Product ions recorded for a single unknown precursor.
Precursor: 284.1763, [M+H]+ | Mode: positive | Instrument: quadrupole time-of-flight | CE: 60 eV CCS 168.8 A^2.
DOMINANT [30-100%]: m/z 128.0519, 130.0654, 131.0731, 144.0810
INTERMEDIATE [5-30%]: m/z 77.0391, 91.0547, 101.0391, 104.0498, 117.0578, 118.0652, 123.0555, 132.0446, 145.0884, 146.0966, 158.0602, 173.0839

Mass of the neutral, [M+H]+ basis: 284.1763 - 1.0073 = 283.1690 Da
For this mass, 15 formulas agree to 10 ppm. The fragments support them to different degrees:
C17H21N3O +2.0 ppm, 92%
C7H19F2N9O +3.4 ppm, 77%
C7H22FN9S -4.5 ppm, 72%
C10H18FN9 +7.4 ppm, 78%
Top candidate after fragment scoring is C17H21N3O at +2.0 ppm with RDBE 9.
Working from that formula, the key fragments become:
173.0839 C11H11NO+, loss of C6H11N2
158.0602 C10H8NO+, loss of C7H14N2
146.0966 C10H12N+, loss of C7H10N2O
145.0884 C10H11N+, loss of C7H11N2O
144.0810 C10H10N+, loss of C7H12N2O
131.0731 C9H9N+, loss of C8H13N2O
130.0654 C9H8N+, loss of C8H14N2O
123.0555 C6H7N2O+, loss of C11H15N
77.0391 C6H5+, loss of C11H17N3O; phenyl
Fragments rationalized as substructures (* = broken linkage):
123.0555 *C(=O)c1c(C)cnn1C
77.0391 *c1ccccc1*
The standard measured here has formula C17H21N3O and structure Cc1cnn(C)c1C(=O)N1c2ccccc2C(C)(C)C1C.
